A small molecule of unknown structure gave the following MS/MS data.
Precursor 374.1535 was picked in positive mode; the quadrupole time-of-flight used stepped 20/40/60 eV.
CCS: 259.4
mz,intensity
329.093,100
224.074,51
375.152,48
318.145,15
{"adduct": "[M+H]+", "formula": "C19H23N3O3S", "smiles": "CN(C)C(=O)c1ccc(N2CCc3ccc(S(C)(=O)=O)cc3CC2)nc1"}
